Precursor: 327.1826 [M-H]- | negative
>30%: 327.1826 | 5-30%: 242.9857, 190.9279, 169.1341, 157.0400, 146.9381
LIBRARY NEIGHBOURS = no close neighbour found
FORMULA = C18H24N4O2
GROUPS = amide, benzene ring, piperidine, pyrazole
SMILES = C1CC(C(=O)NCCC)CN(C(=O)Cc2ccc3cn[nH]c3c2)C1
INSTRUMENT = Orbitrap ID-X
COLLISION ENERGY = NCE 20
